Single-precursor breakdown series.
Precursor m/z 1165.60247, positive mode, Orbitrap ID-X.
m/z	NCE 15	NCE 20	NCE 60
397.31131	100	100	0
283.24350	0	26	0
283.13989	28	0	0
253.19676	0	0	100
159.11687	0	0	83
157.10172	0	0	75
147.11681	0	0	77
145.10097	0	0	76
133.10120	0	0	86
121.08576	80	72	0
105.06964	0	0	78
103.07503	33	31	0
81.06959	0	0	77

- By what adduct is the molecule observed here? [M+H]+
- For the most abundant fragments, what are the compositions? 397.31131 C27H41O2+; 283.13989 C11H23O8+; 147.11681 C11H15+; 145.10097 C11H13+; 133.10120 C10H13+; 121.08576 C5H13O3+; 105.06964 C8H9+; 81.06959 C6H9+
- Deduce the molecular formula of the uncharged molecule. C56H92O25
- Structural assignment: CC1CCC2(OC1)OC1CC3C4CC=C5CC(OCCC(COC6OC(CO)C(OC7OC(CO)C(O)C(O)C7O)C(O)C6O)COC6OC(CO)C(OC7OC(CO)C(O)C(O)C7O)C(O)C6O)CCC5(C)C4CCC3(C)C1C2C
- Name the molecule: Glyco-diosgenin
